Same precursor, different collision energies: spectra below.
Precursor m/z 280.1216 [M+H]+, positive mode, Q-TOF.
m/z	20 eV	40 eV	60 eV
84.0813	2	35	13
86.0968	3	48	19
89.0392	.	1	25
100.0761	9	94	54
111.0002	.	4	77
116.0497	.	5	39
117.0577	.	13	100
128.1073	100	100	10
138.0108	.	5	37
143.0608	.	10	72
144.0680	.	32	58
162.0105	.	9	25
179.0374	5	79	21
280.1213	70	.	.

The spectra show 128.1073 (C7H14NO+) as the strongest signal at low energy, with 117.0577 (C8H7N+) taking its place at high energy.
Formula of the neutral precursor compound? C14H18ClN3O. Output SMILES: N#Cc1ccc(Cl)cc1NCCN1CCCOCC1.
